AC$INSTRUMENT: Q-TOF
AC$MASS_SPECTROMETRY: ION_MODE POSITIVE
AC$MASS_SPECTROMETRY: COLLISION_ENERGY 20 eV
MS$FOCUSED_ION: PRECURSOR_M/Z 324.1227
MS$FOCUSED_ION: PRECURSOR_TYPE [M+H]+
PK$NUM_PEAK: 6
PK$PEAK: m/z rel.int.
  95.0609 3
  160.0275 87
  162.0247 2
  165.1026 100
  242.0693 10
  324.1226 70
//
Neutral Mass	323.1149
Fragments	242.0693 C10H13ClN3O2+; 165.1026 C9H13N2O+; 160.0275 C5H7ClN3O+
Formula	C14H18ClN5O2
Rdbe	8
Groups	methoxy, pyrazole, pyrimidine, aryl chloride
Smiles	COc1ncc(Cl)c(NC2CCCOC2c2cnn(C)c2)n1
